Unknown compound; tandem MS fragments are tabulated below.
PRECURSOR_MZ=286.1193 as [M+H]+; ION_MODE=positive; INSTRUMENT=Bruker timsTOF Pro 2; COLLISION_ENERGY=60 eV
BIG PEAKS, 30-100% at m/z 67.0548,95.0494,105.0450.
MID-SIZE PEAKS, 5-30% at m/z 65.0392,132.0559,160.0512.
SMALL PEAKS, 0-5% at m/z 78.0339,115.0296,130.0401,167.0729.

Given [M+H]+, one obtains M = 286.1193 - 1.0073 = 285.1120 Da.
Elemental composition C15H15N3O3 (+2.4 ppm, RDBE 10), picked from 28 formulas within 10 ppm.
The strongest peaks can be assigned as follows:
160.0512 C8H6N3O+, loss of C7H10O2
132.0559 C7H6N3+, loss of C8H10O3
115.0296 C7H3N2+, loss of C8H13NO3
95.0494 C6H7O+, loss of C9H9N3O2
78.0339 C5H4N+, loss of C10H12N2O3
67.0548 C5H7+, loss of C10H9N3O3
65.0392 C5H5+, loss of C10H11N3O3
The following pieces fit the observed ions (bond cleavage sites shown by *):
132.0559 *Nc1nc2c(*)cccc2[nH]1
115.0296 *c1nc2c(*)cccc2[nH]1
95.0494 *C(=O)C1=CCCC1
67.0548 *C1=CCCC1
Annotation: COC(=O)c1cccc2[nH]c(NC(=O)C3=CCCC3)nc12, C15H15N3O3
